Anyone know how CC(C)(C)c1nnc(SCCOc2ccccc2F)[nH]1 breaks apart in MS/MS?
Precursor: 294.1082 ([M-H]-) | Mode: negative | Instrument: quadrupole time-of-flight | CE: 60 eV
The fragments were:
- short (<5%): 65.004
- medium (5-30%): 91.020
- tall (>30%): 111.026
Collision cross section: 171.1
